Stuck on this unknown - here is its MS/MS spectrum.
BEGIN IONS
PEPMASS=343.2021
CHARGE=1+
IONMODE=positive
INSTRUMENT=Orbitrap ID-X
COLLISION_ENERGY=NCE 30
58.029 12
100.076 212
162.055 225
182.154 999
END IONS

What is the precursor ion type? [M+H]+
Mass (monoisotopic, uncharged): 342.1943
Which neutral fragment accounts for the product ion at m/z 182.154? C9H7NO2
From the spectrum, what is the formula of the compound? C20H26N2O3
Chemical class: Quinolones and derivatives
Candidate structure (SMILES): CN(C(=O)CCCOc1ccc2[nH]c(=O)ccc2c1)C1CCCCC1
Which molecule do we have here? cilostamide
